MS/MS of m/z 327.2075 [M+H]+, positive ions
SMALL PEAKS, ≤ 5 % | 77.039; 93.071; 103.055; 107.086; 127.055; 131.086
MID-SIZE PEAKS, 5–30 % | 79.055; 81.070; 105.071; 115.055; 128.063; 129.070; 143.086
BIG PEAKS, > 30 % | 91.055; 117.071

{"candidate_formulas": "C17H27FN2O3 (-1.1 ppm), C12H28ClFN6O (+1.6 ppm), C20H26N2O2 (+2.4 ppm), C19H31ClO2 (-3.2 ppm), C17H30ClF3 (+4.3 ppm); 29 CHNOPSFCl formulas within 10 ppm", "formula": "C20H26N2O2", "fragments": "129.070 C10H9+; 128.063 C10H8+; 117.071 C9H9+; 115.055 C9H7+; 105.071 C8H9+; 91.055 C7H7+; 81.070 C6H9+; 79.055 C6H7+", "groups": "amide, benzene ring, pyrrolidine", "smiles": "NC(=O)C1CCN(C(=O)C2(Cc3ccccc3)CC3CCC2C3)C1", "instrument": "Bruker timsTOF Pro 2", "collision_energy": "60 eV", "ccs": "173.6"}
